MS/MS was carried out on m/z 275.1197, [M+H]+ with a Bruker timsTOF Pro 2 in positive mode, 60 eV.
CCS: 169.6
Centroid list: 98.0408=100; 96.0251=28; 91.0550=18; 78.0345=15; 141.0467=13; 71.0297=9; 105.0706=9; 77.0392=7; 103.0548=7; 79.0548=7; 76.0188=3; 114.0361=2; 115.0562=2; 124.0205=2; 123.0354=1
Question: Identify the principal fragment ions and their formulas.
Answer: 141.0467 C6H6FN2O+, 98.0408 C5H5FN+, 96.0251 C5H3FN+
Question: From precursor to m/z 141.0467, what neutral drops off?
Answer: C9H10O
Question: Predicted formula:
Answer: C15H15FN2O2
Question: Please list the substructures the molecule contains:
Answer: amide, alcohol, benzene ring, pyridine, aryl fluoride
Question: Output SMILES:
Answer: c1ccccc1C(CCO)NC(=O)c1cncc(F)c1
Question: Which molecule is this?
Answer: 5-fluoro-N-(3-hydroxy-1-phenylpropyl)pyridine-3-carboxamide
